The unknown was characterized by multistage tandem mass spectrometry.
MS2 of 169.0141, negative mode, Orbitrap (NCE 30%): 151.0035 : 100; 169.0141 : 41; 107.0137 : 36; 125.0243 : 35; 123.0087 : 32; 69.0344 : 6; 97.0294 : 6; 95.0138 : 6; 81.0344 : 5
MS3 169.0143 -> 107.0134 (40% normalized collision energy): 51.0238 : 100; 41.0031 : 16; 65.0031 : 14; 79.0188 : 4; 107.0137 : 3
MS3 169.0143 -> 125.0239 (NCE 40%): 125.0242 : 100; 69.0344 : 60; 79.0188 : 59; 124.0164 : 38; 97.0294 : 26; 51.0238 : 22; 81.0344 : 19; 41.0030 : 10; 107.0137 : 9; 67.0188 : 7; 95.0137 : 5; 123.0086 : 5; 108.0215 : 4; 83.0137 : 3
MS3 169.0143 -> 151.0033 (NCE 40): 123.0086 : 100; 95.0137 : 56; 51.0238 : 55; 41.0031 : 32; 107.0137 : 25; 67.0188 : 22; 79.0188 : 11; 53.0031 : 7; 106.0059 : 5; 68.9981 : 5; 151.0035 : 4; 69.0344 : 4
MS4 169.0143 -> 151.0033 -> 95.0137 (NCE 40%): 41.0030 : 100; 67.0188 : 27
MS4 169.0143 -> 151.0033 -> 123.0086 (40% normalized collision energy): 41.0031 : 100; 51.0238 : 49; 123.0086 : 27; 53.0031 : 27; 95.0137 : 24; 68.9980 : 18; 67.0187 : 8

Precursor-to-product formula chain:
C7H5O5- -(CH2O3)-> C6H3O2-
C7H5O5- -(CO2)-> C6H5O3-
C7H5O5- -(H2O)-> C7H3O4- -(C2O2)-> C5H3O2-
C7H5O5- -(H2O)-> C7H3O4- -(CO)-> C6H3O3-
{"adduct": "[M-H]-", "formula": "C7H6O5", "smiles": "O=C(O)c1ccc(O)c(O)c1O", "name": "2,3,4-TRIHYDROXYBENZOIC ACID"}
